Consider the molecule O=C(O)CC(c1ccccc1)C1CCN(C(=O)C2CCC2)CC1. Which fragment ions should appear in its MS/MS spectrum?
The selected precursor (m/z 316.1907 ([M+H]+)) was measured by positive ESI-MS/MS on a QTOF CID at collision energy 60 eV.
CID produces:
[79.055, 30](C6H7+) [82.066, 39](C5H8N+) [91.055, 74](C7H7+) [105.071, 28](C8H9+) [115.055, 31](C9H7+) [117.070, 26](C9H9+) [128.062, 40](C10H8+) [129.070, 100](C10H9+) [132.081, 35](C9H10N+) [145.102, 29](C11H13+) [174.128, 53](C12H16N+) [198.128, 27](C14H16N+).
